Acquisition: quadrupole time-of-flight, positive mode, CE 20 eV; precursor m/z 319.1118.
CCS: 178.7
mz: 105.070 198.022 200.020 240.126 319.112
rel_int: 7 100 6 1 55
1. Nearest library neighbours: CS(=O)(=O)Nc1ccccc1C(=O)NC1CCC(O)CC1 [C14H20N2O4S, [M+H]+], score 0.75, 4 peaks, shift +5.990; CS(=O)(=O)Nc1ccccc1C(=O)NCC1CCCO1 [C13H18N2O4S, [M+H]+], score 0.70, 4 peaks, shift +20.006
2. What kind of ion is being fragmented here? [M+H]+
3. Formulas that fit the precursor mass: C16H18N2O3S (+2.2 ppm), C17H19O4P (+7.6 ppm), C13H20Cl2N4O (+9.8 ppm); 66 CHNOPSFCl formulas within 10 ppm
4. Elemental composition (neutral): C16H18N2O3S
5. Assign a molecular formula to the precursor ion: C16H19N2O3S+
6. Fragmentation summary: 198.022 C8H8NO3S+; 105.070 C8H9+
7. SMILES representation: CS(=O)(=O)Nc1ccc(C(=O)NCCc2ccccc2)cc1
8. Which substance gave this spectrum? 4-methanesulfonamido-N-(2-phenylethyl)benzamide
